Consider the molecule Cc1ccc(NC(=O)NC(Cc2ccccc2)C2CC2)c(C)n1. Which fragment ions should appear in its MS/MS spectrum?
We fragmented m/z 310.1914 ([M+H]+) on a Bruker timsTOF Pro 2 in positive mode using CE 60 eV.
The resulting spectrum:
mz_array = [149.072, 148.064, 123.092, 121.077, 108.069, 106.066, 105.046, 96.082, 94.066, 93.058, 91.055, 82.065, 81.057, 80.050, 79.055, 77.039];
intensity_array = [100, 4, 31, 49, 6, 9, 6, 16, 10, 5, 9, 5, 9, 16, 4, 4];
label = ["C8H9N2O+", "C8H8N2O+", "C7H11N2+", "C7H9N2+", "C6H8N2+", "C7H8N+", "C6H5N2+", "C6H10N+", "C6H8N+", "C6H7N+", "C7H7+", "C5H8N+", "C5H7N+", "C5H6N+", "C6H7+", "C6H5+"]
CCS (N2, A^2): 177.9
